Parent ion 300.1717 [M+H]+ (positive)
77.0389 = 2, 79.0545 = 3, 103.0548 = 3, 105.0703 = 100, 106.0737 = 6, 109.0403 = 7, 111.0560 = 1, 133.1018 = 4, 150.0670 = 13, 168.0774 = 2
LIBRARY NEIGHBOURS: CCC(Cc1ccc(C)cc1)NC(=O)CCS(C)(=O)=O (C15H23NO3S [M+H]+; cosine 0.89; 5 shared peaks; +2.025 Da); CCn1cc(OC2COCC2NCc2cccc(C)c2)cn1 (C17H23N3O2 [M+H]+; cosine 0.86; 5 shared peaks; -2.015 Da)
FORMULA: C17H21N3O2
SMILES: COc1nccc(C(=O)N(C)C(C)Cc2ccc(C)cc2)n1
NAME: 2-methoxy-N-methyl-N-[1-(4-methylphenyl)propan-2-yl]pyrimidine-4-carboxamide
INSTRUMENT: Bruker timsTOF Pro 2
COLLISION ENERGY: 40 eV
CCS: 164.1
